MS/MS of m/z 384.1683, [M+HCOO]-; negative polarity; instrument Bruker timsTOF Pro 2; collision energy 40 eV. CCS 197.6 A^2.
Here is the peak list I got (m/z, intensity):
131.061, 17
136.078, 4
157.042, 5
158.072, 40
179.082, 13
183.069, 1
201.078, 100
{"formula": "C18H21N5O2", "smiles": "O=C1CC2(NC(=O)Nc3cnn(-c4ccccc4)c3)CCCCC2N1"}
